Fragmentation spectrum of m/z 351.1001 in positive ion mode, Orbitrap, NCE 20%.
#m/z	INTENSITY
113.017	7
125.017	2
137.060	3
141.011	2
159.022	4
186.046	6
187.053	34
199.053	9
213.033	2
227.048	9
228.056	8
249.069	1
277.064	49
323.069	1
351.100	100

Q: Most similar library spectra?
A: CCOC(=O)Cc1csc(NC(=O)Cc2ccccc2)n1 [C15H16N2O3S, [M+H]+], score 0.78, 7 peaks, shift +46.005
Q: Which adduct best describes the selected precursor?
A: [M+H]+
Q: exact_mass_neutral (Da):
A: 350.0936
Q: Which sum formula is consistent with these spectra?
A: C16H18N2O5S
Q: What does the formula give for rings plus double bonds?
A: 9
Q: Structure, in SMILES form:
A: CCOC(=O)Cc1csc(NC(=O)COc2ccc(OC)cc2)n1
